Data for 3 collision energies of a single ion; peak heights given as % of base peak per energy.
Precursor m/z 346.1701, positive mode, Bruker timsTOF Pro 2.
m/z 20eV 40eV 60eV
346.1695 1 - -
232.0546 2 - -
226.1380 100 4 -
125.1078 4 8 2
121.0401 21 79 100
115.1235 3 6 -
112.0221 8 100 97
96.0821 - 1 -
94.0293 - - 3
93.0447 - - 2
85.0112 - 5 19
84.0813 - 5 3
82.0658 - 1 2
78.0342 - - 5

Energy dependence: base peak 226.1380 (C11H20N3S+) at low CE -> 121.0401 (C6H5N2O+) at high CE.
{"adduct": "[M+H]+", "formula": "C17H23N5OS", "smiles": "s1cnc(C)c1CN(C)CC1CCN(C(=O)Nc2cccnc2)C1"}
